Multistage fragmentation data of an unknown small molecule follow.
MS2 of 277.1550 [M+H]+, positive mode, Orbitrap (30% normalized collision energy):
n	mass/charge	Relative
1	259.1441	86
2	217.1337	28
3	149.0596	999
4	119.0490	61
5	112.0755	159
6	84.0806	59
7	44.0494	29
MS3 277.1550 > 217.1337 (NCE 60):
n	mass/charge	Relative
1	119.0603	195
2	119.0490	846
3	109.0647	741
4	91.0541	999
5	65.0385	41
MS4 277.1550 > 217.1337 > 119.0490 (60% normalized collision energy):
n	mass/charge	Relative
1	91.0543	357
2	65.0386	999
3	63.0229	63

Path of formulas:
C15H21N2O3+ -(C2H4O2)-> C13H17N2O+ -(C5H10N2)-> C8H7O+
What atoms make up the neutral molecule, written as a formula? C15H20N2O3
Best-matching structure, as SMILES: O(C)Cc1cccc(C(=O)NC2CCCN(C)C2=O)c1
